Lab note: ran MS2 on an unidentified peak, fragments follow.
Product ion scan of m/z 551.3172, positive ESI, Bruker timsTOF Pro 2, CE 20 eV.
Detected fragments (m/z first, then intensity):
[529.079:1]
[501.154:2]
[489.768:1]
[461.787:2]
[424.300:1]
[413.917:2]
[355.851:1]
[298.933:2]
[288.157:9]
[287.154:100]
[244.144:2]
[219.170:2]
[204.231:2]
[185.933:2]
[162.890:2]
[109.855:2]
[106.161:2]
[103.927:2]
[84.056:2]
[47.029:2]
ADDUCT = [2M+Na]+
NEUTRAL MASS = 264.1638
FORMULA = C15H21FN2O
RDBE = 6
SMILES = Cc1ccc(CNC(=O)N2CCCCC2C)cc1F
